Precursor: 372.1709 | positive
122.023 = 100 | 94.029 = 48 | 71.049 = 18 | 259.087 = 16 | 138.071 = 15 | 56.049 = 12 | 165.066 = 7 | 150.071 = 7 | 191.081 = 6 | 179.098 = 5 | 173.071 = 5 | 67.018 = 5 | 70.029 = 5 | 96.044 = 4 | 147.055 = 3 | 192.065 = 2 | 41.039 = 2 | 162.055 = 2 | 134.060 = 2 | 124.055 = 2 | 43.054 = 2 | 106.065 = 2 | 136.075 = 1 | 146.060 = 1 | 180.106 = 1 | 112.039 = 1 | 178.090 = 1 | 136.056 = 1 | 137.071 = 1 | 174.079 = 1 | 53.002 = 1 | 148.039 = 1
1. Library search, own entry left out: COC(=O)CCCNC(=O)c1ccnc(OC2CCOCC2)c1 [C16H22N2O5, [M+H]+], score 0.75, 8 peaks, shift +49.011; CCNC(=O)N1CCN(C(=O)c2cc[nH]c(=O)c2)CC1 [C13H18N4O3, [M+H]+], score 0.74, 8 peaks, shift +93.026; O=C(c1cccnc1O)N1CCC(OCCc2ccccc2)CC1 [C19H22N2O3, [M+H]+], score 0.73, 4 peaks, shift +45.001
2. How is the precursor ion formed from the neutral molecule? [M+H]+
3. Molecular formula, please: C20H22FN3O3
4. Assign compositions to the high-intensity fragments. 138.071 C8H9FN+; 122.023 C6H4NO2+; 94.029 C5H4NO+; 71.049 C4H7O+; 56.049 C3H6N+
5. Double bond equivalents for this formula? 11
6. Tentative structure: O=C(c1ccnc(OC2CCOC2)c1)N1CCN(c2ccc(F)cc2)CC1
7. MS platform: Orbitrap ID-X
8. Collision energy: 60% (normalized)
